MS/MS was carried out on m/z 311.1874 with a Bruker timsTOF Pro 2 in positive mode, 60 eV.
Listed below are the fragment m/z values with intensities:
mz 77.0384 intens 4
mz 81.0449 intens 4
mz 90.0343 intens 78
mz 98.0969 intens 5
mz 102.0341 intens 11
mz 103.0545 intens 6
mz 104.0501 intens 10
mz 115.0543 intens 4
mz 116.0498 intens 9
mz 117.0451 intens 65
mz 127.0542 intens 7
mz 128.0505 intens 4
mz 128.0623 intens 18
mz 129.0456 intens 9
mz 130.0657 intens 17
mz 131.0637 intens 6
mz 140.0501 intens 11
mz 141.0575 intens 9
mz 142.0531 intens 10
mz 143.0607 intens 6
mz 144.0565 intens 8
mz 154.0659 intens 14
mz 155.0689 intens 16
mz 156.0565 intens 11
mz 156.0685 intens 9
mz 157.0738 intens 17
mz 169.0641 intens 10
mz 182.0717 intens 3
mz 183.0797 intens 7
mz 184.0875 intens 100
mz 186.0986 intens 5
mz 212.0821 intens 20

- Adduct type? [M+H]+
- Neutral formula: C18H22N4O
- Contained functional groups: amide, benzene ring
- Annotated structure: O=C(c1ccc(-c2nc(C3CC3)n[nH]2)cc1)N1CCCCCC1
- Structure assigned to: 1-[4-(3-cyclopropyl-1H-1,2,4-triazol-5-yl)benzoyl]azepane
